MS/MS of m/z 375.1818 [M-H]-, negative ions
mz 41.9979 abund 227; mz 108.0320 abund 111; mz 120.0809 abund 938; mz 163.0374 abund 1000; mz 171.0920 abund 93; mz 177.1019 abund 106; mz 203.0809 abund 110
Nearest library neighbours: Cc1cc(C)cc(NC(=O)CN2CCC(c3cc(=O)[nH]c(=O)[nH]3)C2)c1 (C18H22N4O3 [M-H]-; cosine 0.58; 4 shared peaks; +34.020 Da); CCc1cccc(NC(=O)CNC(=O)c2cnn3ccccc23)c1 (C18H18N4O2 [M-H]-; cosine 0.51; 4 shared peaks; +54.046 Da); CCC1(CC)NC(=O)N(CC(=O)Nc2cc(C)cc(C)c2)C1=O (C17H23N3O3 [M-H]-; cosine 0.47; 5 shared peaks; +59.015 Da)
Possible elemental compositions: C22H24N4O2 (-2.3 ppm), C16H29ClF4N2O (-3.7 ppm), C15H29N4O5P (+4.0 ppm), C14H31ClF2N4OS (+4.1 ppm); 37 CHNOPSFCl formulas within 5 ppm
Q: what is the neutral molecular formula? C22H24N4O2
To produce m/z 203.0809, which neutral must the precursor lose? C11H12N2
Please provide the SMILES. Cc1cccc(C)c1NC(=O)CNC(=O)c1cnn(Cc2ccccc2)c1C
Which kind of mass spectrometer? Orbitrap ID-X
Which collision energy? 45% (normalized)
